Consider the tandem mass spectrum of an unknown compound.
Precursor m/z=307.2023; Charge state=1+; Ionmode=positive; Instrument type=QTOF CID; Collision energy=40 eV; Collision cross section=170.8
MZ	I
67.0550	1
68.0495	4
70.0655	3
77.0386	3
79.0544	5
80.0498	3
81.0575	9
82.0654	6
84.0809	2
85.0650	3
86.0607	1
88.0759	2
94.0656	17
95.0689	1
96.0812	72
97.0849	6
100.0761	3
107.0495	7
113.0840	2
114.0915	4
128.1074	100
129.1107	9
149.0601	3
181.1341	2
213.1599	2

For [M+H]+ the neutral molecule weighs 307.2023 - 1.0073 = 306.1950.
My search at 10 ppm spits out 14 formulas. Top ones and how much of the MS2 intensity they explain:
C10H26N8OS 0.0 ppm, 87%
C17H26N2O3 +2.2 ppm, 92%
C11H27N6O2P +5.6 ppm, 88%
In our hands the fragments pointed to C17H26N2O3: +2.2 ppm, RDBE 6.
Main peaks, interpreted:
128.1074 C7H14NO+, loss of C10H13NO2
107.0495 C7H7O+, loss of C10H20N2O2
96.0812 C6H10N+, loss of C11H17NO3
94.0656 C6H8N+, loss of C11H19NO3
81.0575 C5H7N+, loss of C12H20NO3
The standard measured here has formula C17H26N2O3 and structure C1(OC)CC(CN(C)C(=O)CCOc2ccccc2)N(C)C1.
WARNING: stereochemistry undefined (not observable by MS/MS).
